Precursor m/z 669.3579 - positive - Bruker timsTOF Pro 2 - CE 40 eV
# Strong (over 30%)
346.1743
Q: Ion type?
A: [2M+Na]+
Q: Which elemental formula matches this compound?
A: C16H25N3O4
